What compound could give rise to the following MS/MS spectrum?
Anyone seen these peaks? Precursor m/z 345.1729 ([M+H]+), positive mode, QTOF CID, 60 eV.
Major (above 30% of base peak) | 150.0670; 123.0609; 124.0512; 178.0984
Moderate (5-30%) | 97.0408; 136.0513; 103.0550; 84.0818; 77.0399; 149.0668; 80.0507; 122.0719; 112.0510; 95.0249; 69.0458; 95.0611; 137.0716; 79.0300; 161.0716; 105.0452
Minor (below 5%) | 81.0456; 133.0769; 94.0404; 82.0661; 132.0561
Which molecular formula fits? C18H21FN4O2
Proposed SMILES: Cc1ccc(F)c(CC(=O)NC2CCCN(c3ncc[nH]c3=O)C2)c1
